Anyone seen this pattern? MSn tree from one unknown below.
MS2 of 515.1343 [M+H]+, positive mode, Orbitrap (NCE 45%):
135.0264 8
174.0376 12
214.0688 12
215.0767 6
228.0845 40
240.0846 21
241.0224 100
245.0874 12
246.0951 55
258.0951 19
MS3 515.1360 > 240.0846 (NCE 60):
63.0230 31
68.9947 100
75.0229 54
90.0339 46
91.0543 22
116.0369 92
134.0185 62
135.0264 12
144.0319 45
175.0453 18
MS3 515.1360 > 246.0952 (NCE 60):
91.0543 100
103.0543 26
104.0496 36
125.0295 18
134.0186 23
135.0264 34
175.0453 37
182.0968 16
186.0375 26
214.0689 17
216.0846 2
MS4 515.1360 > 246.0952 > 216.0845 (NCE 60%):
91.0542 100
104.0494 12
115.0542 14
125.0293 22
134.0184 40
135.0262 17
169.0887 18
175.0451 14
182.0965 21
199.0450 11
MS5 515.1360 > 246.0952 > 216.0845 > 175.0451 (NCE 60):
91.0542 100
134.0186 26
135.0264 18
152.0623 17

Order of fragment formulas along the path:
C25H22F3N4O3S+ -(C11H6F3N3O2)-> C14H16NOS+ -(CH2O)-> C13H14NS+ -(C3H5)-> C10H9NS+
- Molecular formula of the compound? C25H21F3N4O3S
- What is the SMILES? n1oc(C(F)(F)F)nc1-c1cccc(C(=O)NCC2(c3nc(-c4ccccc4)cs3)CCOCC2)c1
